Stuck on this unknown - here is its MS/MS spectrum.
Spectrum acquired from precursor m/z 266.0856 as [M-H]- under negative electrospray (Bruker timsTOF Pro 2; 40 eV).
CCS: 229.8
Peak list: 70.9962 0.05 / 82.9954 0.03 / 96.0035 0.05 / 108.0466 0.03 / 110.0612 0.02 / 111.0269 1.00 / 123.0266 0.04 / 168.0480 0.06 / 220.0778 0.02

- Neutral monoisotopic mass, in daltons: 267.0929
- The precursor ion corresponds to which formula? C13H16NO3S-
- Can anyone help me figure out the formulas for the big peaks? 168.0480 C8H10NOS-; 123.0266 C7H7S-; 111.0269 C6H7S-; 108.0466 C6H6NO-; 96.0035 C5H4S-
- m/z 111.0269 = C6H7S-
- Assign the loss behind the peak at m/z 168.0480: C5H6O2
- Anyone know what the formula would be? C13H17NO3S
- How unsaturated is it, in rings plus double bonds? 6
- functional_groups: carboxylic acid; amide; piperidine; thiophene
- SMILES: Cc1sc(C(=O)N2CCCCC2C(=O)O)cc1C
